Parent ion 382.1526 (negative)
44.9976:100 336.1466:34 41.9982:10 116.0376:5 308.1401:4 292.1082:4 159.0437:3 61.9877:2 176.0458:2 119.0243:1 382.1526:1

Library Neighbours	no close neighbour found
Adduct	[M+HCOO]-
Formula	C18H19N5O2
Fragments	336.1466 C18H18N5O2-; 292.1082 C17H14N3O2-; 41.9982 CNO-
Diagnostic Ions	41.9982 = cyanate
Smiles	CC(C)(C)c1ccc(Oc2nnnn2-c2ccc(C(N)=O)cc2)cc1
Instrument	Orbitrap ID-X, MSn scans merged into one pseudo-MS2
Collision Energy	merged NCE 15/20/40/60
